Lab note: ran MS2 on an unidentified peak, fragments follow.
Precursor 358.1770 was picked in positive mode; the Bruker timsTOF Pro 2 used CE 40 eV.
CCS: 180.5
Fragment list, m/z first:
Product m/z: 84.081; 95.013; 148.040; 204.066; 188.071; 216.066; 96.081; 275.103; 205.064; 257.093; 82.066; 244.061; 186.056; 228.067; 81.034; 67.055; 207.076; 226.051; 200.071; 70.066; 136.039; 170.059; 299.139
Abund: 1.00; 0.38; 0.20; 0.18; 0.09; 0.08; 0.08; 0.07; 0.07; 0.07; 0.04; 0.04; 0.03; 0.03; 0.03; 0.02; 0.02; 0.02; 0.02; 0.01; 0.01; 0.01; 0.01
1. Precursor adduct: [M+H]+
2. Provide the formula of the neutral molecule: C19H23N3O4
3. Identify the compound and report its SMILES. CN(C(=O)COc1cccc(NC(=O)c2ccco2)c1)C1CCNCC1
4. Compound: N-(3-{[methyl(piperidin-4-yl)carbamoyl]methoxy}phenyl)furan-2-carboxamide
